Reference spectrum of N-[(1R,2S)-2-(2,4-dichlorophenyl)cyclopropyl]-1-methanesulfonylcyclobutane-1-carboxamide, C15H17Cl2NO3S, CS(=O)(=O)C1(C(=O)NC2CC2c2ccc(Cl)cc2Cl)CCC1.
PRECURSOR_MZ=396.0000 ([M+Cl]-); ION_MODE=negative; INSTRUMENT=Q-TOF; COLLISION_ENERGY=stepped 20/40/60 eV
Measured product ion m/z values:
strong (>30%): 360.023 [C15H16Cl2NO3S-]
medium (5-30%): 133.031 [C5H9O2S-] 78.985 [CH3O2S-] 225.981 [C10H6Cl2NO-] 361.031 [C15H17Cl2NO3S-]
